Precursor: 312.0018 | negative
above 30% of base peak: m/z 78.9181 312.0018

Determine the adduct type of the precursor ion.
[M-H]-
Provide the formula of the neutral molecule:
C16H12BrNO
Can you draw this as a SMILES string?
O=c1[nH]c2ccc(Br)cc2cc1Cc1ccccc1
MS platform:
Orbitrap ID-X
Collision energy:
NCE 20/45/60 merged
